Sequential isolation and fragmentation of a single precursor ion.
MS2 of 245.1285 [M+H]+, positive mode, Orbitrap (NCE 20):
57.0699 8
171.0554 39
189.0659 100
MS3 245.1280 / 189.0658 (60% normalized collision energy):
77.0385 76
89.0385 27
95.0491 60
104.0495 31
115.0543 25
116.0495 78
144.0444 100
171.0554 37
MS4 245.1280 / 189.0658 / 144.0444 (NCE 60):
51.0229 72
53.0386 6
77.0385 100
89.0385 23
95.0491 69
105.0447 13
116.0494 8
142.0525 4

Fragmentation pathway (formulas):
C14H17N2O2+, minus C4H8 gives C10H9N2O2+, minus CH3NO gives C9H6NO+
Formula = C14H16N2O2
Smiles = CC(C)(C)n1ncc(C(=O)O)c1-c1ccccc1
